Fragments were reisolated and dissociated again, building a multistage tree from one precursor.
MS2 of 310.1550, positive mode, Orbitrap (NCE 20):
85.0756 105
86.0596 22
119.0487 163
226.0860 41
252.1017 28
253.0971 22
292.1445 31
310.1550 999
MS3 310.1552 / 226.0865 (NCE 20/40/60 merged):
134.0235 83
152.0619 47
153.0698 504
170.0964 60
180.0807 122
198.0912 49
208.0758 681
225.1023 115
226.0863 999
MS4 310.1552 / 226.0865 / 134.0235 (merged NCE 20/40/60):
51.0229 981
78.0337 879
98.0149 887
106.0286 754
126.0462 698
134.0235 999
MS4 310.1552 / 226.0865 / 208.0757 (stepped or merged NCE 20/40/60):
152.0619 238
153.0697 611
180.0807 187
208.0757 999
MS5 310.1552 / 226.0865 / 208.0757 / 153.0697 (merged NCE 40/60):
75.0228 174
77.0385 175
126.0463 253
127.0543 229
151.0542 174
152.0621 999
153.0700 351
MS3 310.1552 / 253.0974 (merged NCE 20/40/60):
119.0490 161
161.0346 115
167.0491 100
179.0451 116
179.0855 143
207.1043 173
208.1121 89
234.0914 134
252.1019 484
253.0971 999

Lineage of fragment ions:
C18H20N3O2+, minus C4H8N2 gives C14H12NO2+, minus H2O gives C14H10NO+, minus C2HNO gives C12H9+
C18H20N3O2+, minus C3H7N gives C15H13N2O2+
Adduct: [M+H]+
Formula: C18H19N3O2
Smiles: Cc1ccc(-c2cc(N3CCN(C)CC3)c(C#N)c(=O)o2)cc1
